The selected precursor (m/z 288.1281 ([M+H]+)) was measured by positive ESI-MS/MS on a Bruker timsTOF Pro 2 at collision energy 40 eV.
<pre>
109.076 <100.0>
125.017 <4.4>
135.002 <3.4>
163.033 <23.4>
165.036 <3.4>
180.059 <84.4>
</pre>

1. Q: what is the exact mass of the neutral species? 287.1205
2. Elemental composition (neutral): C14H17N5S
3. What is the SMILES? n1c(CC)nc2sccc2c1NCc1[nH]nc(C)c1C
